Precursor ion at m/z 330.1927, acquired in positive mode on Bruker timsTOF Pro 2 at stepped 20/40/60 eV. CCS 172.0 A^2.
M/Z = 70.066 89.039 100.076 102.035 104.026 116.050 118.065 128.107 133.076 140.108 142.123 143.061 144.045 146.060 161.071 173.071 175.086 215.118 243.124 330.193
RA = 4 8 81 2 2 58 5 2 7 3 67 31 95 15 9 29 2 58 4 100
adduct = [M+H]+
candidate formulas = C17H23N5O2 (+0.8 ppm), C13H29ClFN3O3 (-8.3 ppm), C17H28FNO2S (+8.9 ppm); 26 CHNOPSFCl formulas within 10 ppm
formula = C17H23N5O2
fragments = 215.118 C13H15N2O+; 142.123 C8H16NO+; 116.050 C8H6N+; 100.076 C5H10NO+; 89.039 C7H5+
diagnostic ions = 100.076 = methylene-morpholinium
groups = amide, tertiary amine, benzene ring, morpholine
smiles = C(C)(CNC(=O)c1ccccc1-n1ccnn1)CN1CCOCC1
